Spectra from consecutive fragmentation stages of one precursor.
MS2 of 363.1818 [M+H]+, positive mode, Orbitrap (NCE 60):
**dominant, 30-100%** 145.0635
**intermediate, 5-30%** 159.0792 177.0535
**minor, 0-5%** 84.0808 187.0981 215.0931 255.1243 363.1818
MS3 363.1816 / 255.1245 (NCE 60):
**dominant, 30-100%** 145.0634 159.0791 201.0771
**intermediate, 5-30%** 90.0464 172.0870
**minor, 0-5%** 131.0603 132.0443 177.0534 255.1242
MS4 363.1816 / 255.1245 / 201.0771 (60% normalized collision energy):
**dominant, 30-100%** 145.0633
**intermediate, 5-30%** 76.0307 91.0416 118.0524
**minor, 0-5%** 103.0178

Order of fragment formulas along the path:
C21H23N4O2+, minus C7H8O gives C14H15N4O+, minus C4H6 gives C10H9N4O+
FORMULA: C21H22N4O2
SMILES: O=C(c1ccc(-n2cnnc2)cc1)N1CCC(C(O)c2ccccc2)CC1
